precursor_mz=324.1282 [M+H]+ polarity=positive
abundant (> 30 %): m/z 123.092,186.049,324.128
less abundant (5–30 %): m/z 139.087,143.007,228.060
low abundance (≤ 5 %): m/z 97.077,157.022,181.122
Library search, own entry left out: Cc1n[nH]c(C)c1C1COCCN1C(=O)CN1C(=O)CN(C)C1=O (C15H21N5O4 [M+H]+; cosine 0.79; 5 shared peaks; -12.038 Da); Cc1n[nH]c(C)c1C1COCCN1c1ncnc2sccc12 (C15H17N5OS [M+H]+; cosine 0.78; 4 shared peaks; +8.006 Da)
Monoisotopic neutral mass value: 323.1201
Q: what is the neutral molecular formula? C16H19ClFN3O
What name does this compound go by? 4-[(2-chloro-5-fluorophenyl)methyl]-3-(3,5-dimethyl-1H-pyrazol-4-yl)morpholine
Annotation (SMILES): Cc1n[nH]c(C)c1C1COCCN1Cc1cc(F)ccc1Cl
Instrument: Bruker timsTOF Pro 2
Collision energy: 20 eV
CCS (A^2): 168.8
